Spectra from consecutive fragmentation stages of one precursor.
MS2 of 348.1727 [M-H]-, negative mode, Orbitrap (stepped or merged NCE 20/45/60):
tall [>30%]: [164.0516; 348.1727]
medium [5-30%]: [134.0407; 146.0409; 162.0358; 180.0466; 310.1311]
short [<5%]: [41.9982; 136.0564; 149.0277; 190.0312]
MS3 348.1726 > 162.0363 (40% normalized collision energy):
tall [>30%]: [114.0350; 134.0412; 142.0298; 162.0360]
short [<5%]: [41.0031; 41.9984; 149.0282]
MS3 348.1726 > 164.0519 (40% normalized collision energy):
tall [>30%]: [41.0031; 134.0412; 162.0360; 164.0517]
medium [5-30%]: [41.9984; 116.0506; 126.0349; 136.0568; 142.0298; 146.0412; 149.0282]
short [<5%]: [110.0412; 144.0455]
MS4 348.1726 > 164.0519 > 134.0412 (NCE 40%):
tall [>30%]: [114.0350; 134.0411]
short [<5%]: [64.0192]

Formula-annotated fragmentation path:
C18H23FN3O3- -(C9H18N2O2)-> C9H5FNO-
C18H23FN3O3- -(C9H16N2O2)-> C9H7FNO- -(CH2O)-> C8H5FN-
{"formula": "C18H24FN3O3", "smiles": "CC1(C)CN(CCNC(=O)C2CC(=O)Nc3cc(F)ccc32)CCO1"}
